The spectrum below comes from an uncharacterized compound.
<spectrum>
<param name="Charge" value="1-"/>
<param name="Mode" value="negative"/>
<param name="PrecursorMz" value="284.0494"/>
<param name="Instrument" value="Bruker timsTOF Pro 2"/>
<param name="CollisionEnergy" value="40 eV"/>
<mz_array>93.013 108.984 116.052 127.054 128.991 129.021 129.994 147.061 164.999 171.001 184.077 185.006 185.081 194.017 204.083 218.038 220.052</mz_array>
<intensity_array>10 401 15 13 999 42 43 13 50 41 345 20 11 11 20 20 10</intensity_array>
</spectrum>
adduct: [M-H]-
formula: C13H13ClFNO3
smiles: O=C(O)CN(CC1CC1)C(=O)c1ccc(Cl)c(F)c1
